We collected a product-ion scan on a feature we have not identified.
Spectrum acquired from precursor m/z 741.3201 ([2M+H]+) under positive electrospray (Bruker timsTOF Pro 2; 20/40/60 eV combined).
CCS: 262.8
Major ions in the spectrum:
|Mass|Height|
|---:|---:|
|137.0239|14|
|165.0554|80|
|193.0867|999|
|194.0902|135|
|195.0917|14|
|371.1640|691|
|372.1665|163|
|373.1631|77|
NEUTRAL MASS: 370.1562
PRECURSOR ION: C34H53N4O10S2+
FRAGMENTS: 193.0867 C11H13O3+, 165.0554 C9H9O3+
FORMULA: C17H26N2O5S
RDBE: 6
GROUPS: amide, sulfonamide, benzene ring, piperidine
SMILES: CCOc1ccc(OCC)c(C(=O)N2CCC(NS(C)(=O)=O)CC2)c1
